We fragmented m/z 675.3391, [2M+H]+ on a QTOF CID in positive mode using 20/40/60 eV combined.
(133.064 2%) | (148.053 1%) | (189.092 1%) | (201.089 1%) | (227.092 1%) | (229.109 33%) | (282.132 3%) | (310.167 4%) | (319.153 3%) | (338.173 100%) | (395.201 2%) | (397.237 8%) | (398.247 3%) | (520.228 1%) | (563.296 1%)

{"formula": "C17H19N7O", "smiles": "O=C(c1ccc2nncn2c1)N1CCCC1Cn1cc(C2CC2)nn1", "name": "4-cyclopropyl-1-{[(2S)-1-{[1,2,4]triazolo[4,3-a]pyridine-6-carbonyl}pyrrolidin-2-yl]methyl}-1H-1,2,3-triazole"}
